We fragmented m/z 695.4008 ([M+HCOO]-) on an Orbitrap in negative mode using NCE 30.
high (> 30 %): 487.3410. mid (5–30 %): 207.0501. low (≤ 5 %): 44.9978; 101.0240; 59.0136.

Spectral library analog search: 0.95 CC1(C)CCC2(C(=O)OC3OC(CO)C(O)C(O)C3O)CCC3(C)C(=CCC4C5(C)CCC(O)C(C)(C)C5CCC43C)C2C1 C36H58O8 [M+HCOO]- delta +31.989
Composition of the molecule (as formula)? C36H58O10
What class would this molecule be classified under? Lipids and lipid-like molecules > Prenol lipids > Terpene glycosides
Predicted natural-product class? Terpenoids > Triterpenoids > Ursane and Taraxastane triterpenoids
Structure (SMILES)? CC1CCC2(C(=O)OC3OC(CO)C(O)C(O)C3O)CCC3(C)C(=CCC4C5(C)CC(O)C(O)C(C)(C)C5CCC43C)C2C1(C)O
Taxonomic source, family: Rosaceae
